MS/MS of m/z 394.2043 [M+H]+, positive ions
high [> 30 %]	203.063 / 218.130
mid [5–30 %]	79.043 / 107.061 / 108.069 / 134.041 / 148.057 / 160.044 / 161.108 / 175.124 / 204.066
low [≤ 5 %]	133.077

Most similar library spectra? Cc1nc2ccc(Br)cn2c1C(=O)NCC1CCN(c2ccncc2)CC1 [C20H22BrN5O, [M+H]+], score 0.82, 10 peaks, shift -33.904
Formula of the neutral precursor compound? C22H24FN5O
PRECURSOR_FORMULA: C22H25FN5O+
Which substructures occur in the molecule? amide, benzene ring, pyridine, piperidine, pyrazole, aryl fluoride
Annotation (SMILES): Cc1cc(C(=O)NCC2CCN(c3ccncc3)CC2)nn1-c1ccc(F)cc1
Which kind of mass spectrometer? Bruker timsTOF Pro 2
Energy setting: 60 eV
Collision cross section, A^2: 208.3
